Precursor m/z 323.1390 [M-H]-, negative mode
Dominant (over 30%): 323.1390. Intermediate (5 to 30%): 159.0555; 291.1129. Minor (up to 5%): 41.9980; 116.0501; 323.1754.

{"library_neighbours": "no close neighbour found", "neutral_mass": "324.1474", "candidate_formulas": "C11H21F5N2O3 (-3.0 ppm), C19H20N2O3 (-3.4 ppm), C15H16N8O (+4.8 ppm); 22 CHNOPSFCl formulas within 5 ppm", "formula": "C19H20N2O3", "fragments": "291.1129 C18H15N2O2-, 159.0555 C9H7N2O-", "groups": "amide, methoxy, benzene ring, indole", "smiles": "COc1cccc(C(CNC(=O)c2cc3ccccc3[nH]2)OC)c1", "instrument": "Orbitrap ID-X", "collision_energy": "NCE 20%"}
